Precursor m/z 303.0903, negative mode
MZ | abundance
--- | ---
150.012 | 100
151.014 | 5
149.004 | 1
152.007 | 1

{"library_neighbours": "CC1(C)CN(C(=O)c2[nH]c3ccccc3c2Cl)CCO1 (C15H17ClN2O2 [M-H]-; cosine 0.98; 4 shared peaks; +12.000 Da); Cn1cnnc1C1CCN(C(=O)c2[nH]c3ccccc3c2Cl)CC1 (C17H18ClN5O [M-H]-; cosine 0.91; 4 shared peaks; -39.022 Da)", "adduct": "[M-H]-", "candidate_formulas": "C16H17ClN2O2 (-0.9 ppm), C10H17F4N2O2P (+3.9 ppm), C8H14FN8O2P (+4.7 ppm), C16H16O6 (+9.5 ppm); 53 CHNOPSFCl formulas within 10 ppm", "formula": "C16H17ClN2O2", "smiles": "O=C(c1[nH]c2ccccc2c1Cl)N1CCOC2CCCC21", "instrument": "Bruker timsTOF Pro 2", "collision_energy": "60 eV", "ccs": "170.8"}
